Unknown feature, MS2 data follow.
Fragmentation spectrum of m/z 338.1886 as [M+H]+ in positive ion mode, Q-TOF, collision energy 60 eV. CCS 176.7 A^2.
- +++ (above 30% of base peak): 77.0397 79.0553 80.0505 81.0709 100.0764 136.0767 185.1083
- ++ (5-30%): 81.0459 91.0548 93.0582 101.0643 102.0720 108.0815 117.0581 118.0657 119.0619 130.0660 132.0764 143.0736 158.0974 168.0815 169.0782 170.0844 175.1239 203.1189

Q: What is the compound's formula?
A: C17H24FN3O3
Q: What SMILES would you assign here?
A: O=C(C1CC(F)CN1Cc1noc2c1CCCC2)N1CCOCC1
